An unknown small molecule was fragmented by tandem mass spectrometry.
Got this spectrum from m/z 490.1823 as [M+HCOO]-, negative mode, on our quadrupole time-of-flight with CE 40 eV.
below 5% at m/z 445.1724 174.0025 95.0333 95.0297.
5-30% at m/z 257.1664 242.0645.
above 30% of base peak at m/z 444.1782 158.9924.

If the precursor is [M+HCOO]-, then M = 490.1823 - 44.9982 = 445.1841 Da.
10 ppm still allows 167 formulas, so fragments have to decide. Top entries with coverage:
C23H26ClF2N5 -0.9 ppm, 100%
C23H28FN3O3S +1.2 ppm, 100%
C15H24FN9O6 +1.7 ppm, 100%
Fragment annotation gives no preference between C23H28FN3O3S and C23H26ClF2N5; C23H28FN3O3S is the formula (+1.2 ppm, RDBE 11).
With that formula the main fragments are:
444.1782 C23H27FN3O3S-, loss of formic acid from the adduct (CH2O2)
257.1664 C16H21N2O-, loss of C8H8FNO4S
174.0025 C6H5FNO2S-, loss of C18H24N2O3
158.9924 C6H4FO2S-, loss of C18H25N3O3
95.0297 C6H4F-, loss of C18H25N3O5S
Observed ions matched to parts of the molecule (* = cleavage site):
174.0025 *N(*)S(=O)(=O)c1ccc(F)cc1
158.9924 *S(=O)(=O)c1ccc(F)cc1
95.0297 *c1ccc(F)cc1
Pretty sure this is O=C(NC1CCN(Cc2ccccc2)C1)C1CCCN(S(=O)(=O)c2ccc(F)cc2)C1 - formula checks out as C23H28FN3O3S.
